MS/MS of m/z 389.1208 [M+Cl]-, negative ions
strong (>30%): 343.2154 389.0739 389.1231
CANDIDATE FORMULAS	C11H24ClFN8S (-0.9 ppm), C18H24ClFN2O2 (+1.0 ppm), C14H25F2N2O4P (-1.7 ppm), C18H26O5S (+3.7 ppm); 34 CHNOPSFCl formulas within 5 ppm
FORMULA	C18H24ClFN2O2
INSTRUMENT	Orbitrap ID-X
COLLISION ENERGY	15% (normalized)
